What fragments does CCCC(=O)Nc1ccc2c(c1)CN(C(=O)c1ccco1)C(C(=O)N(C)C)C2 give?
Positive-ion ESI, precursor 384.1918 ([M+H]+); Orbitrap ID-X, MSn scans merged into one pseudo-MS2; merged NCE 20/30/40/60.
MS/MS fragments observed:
above 30% of base peak: 95.013, 311.139
5-30%: 339.134
below 5%: 241.097
